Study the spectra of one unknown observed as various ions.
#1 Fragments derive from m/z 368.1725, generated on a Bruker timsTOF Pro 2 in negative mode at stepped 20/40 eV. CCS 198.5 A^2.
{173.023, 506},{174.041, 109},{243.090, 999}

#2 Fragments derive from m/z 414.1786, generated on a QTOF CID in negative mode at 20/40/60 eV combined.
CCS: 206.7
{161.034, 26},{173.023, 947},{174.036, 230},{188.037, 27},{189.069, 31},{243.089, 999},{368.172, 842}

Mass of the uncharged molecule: 369.1798 from 368.1725 as [M-H]-, 369.1804 from 414.1786 as [M+HCOO]-.
- Write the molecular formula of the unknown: C19H23N5O3
- Peak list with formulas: from the [M-H]- precursor, 243.090 C12H11N4O2-
- SMILES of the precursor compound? O=C(NC1CCCC1C)N1CCN(c2oc(-c3ccco3)nc2C#N)CC1
